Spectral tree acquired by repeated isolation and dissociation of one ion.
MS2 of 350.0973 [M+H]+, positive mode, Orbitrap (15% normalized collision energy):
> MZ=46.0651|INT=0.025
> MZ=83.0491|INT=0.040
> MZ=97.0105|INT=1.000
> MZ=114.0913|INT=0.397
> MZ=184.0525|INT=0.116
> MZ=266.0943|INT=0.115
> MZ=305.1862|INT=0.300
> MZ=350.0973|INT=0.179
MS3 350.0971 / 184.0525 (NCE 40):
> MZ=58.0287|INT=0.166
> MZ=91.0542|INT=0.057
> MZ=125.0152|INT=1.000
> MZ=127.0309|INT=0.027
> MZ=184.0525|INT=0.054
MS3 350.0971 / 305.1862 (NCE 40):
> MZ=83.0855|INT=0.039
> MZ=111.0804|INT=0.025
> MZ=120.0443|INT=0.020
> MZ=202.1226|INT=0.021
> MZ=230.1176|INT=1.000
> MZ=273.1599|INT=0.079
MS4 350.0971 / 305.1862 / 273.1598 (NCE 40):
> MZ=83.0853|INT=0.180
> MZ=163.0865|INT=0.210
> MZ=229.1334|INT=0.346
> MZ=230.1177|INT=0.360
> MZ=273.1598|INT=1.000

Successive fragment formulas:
C18H21ClNO2S+, minus C9H10OS gives C9H11ClNO+
1. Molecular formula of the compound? C18H20ClNO2S
2. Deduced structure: O=C(Cc1ccccc1Cl)N(Cc1cccs1)C1CCOCC1
